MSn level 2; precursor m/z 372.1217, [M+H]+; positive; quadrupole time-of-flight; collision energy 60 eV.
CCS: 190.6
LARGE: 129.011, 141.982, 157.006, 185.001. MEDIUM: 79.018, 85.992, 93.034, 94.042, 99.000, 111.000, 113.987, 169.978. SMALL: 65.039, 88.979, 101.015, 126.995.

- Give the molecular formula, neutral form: C17H22ClNO6
- Compound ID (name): 4-[3-chloro-5-methoxy-4-(2-methylpropoxy)benzoyl]morpholine-3-carboxylic acid
- Which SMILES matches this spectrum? COc1cc(C(=O)N2CCOCC2C(=O)O)cc(Cl)c1OCC(C)C
